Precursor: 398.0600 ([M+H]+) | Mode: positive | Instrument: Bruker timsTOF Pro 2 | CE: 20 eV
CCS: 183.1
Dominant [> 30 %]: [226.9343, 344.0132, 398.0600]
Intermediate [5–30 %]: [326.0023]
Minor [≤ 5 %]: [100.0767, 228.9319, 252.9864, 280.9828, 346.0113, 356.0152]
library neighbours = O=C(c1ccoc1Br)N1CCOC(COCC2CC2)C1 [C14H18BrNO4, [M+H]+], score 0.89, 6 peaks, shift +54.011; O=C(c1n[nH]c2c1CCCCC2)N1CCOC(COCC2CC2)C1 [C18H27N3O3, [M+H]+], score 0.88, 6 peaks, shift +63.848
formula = C17H20BrNO5
precursor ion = C17H21BrNO5+
smiles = O=C(c1cc(Br)c2c(c1)OCO2)N1CCOC(COCC2CC2)C1
